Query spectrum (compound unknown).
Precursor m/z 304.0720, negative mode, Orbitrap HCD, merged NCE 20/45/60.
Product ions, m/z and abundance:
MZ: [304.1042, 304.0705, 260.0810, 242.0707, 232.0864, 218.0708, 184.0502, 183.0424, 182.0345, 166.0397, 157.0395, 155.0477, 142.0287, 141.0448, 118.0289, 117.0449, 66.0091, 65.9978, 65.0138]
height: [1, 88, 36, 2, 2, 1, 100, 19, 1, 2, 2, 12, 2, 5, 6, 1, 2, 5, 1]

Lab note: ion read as [M-H]-, so M = 304.0720 + 1.0073 = 305.0793 Da.
With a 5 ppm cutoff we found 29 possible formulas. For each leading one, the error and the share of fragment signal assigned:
C9H12F5N3O3 -2.0 ppm, 93%
C17H11N3O3 -2.5 ppm, 100%
C8H13FN7O3P -2.9 ppm, 100%
Equal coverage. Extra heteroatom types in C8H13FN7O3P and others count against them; C17H11N3O3 stands (-2.5 ppm, RDBE 14).
What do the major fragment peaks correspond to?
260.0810 C16H10N3O-, loss of carbon dioxide (CO2)
184.0502 C10H6N3O-, loss of C7H4O2
183.0424 C10H5N3O-, loss of C7H5O2
141.0448 C9H5N2-, loss of C8H5NO3
118.0289 C7H4NO-, loss of C10H6N2O2
What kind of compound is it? Benzenoids > Benzene and substituted derivatives > Benzoic acids and derivatives
Record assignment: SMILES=O=C(O)c1cccc(Nc2ncnc3c2oc2ccccc23)c1; formula=C17H11N3O3
